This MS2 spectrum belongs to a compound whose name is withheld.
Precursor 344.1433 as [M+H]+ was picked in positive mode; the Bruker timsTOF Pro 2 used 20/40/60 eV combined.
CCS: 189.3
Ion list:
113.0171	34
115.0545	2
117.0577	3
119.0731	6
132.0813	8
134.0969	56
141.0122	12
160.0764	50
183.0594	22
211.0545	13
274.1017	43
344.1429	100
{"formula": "C18H21N3O2S", "name": "2-methyl-N-{4-[2-(4-methyl-2,3-dihydro-1H-indol-1-yl)-2-oxoethyl]-1,3-thiazol-2-yl}propanamide", "smiles": "Cc1cccc2c1CCN2C(=O)Cc1csc(NC(=O)C(C)C)n1"}
